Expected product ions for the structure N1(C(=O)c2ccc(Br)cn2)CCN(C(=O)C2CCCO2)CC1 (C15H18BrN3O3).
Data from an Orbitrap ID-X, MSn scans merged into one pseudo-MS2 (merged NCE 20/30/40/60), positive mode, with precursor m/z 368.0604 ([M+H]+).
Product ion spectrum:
41.0386 [6%] "C3H5+"
43.0543 [5%] "C3H7+"
45.0336 [15%] "C2H5O+"
70.0651 [3%] "C4H8N+"
71.0491 [100%] "C4H7O+"
76.0181 [8%] "C5H2N+"
77.0259 [4%] "C5H3N+"
104.0369 [5%] "C6H4N2+"
142.0863 [2%] "C7H12NO2+"
155.9443 [14%] "C5H3BrN+"
173.9550 [74%]
182.9553 [37%] "C6H4BrN2+"
183.9394 [5%] "C6H3BrNO+"
201.9499 [32%]
226.9816 [99%] "C8H8BrN2O+"
252.0132 [7%] "C10H11BrN3+"
252.9973 [3%] "C10H10BrN2O+"
270.0240 [86%] "C10H13BrN3O+"
368.0606 [30%] "C15H19BrN3O3+"
